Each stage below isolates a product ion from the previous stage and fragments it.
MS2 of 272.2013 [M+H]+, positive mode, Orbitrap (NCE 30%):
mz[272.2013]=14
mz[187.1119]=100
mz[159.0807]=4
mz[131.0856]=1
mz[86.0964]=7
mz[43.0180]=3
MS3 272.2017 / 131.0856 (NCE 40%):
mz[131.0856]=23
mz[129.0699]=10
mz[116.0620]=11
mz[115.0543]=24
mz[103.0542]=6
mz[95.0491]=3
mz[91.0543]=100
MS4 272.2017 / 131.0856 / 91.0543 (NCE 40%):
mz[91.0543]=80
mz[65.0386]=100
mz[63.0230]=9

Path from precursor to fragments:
C18H26NO+, minus C8H15NO gives C10H11+, minus C3H4 gives C7H7+
Formula	C18H25NO
Class	Tetralins
Smiles	CC1(CCN2CCCCC2)C(=O)CCc2ccccc21
Name	Nepinalone
